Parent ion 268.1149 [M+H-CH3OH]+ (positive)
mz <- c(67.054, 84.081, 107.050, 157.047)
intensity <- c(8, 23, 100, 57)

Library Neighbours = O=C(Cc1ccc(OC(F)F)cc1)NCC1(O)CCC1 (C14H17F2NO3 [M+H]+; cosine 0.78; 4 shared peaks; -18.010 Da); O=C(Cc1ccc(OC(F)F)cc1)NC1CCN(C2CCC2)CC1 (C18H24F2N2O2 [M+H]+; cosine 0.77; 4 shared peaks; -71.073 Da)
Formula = C15H19F2NO3
Precursor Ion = C14H16F2NO2+
Fragments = 157.047 C8H7F2O+, 107.050 C7H7O+, 84.081 C5H10N+, 67.054 C5H7+
Groups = amide, methoxy, benzene ring
Smiles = COCC1CCC1NC(=O)Cc1ccc(OC(F)F)cc1
Instrument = Bruker timsTOF Pro 2
Collision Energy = 40 eV
Ccs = 158.6
